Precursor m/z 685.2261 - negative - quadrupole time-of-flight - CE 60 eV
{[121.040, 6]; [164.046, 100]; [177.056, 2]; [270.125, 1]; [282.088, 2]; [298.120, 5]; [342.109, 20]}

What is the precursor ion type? [2M-H]-
What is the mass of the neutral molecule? 343.1168
Suggest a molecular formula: C17H17N3O5
Assign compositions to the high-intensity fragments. 342.109 C17H16N3O5-, 298.120 C16H16N3O3-, 164.046 C7H6N3O2-, 121.040 C6H5N2O-
Top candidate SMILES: c1cc(C(=O)NC(CC(=O)O)c2ccc(OC)cc2)ncc1C(N)=O
